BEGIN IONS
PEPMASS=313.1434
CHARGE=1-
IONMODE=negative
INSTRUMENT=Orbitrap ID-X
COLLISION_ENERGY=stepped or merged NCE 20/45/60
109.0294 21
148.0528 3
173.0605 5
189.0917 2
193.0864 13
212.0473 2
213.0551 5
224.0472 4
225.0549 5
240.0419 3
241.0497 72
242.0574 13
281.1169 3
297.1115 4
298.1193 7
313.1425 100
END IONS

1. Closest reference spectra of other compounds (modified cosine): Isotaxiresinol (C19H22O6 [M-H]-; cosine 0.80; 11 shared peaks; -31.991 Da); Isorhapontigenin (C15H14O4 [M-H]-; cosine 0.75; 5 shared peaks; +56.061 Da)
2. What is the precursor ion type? [M-H]-
3. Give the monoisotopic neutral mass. 314.1518
4. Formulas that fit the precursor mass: C11H26N2O6S (-1.5 ppm), C12H27FN2O2S2 (+2.8 ppm), C19H22O4 (-3.6 ppm), C15H18N6O2 (+4.9 ppm); 18 CHNOPSFCl formulas within 5 ppm
5. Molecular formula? C19H22O4
6. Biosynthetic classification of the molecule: Shikimates and Phenylpropanoids / Lignans / Arylnaphthalene and aryltetralin lignans
7. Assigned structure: COc1cc2c(cc1O)C(c1ccc(O)c(O)c1)C(C)C(C)C2
8. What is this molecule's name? (+)-(7'S,8S,8'S)-3',4,4'-trihydroxy-5-methoxy-2,7'-cyclolignan
9. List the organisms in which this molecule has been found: Machilus robusta
